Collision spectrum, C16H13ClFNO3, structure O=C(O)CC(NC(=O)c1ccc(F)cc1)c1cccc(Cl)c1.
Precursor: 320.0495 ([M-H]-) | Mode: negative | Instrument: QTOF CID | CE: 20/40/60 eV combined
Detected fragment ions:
[138.0357,100%](C7H5FNO-) [181.0057,8%](C9H6ClO2-)
[276.0599,3%](C15H12ClFNO-) [320.0504,91%](C16H12ClFNO3-)
CCS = 176.1
